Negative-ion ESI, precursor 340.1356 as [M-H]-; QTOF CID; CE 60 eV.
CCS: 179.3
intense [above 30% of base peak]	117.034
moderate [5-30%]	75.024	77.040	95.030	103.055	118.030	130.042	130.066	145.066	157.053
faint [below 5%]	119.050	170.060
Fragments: 157.053 C10H7NO-, 145.066 C10H9O-, 130.066 C9H8N-, 130.042 C9H6O-, 117.034 C8H5O-, 103.055 C8H7-, 95.030 C6H4F-, 77.040 C6H5-
Formula: C20H20FNO3
Smiles: O=C(CCc1ccccc1C(=O)O)NC1(c2ccccc2F)CCC1
Name: 2-(2-{[1-(2-fluorophenyl)cyclobutyl]carbamoyl}ethyl)benzoic acid
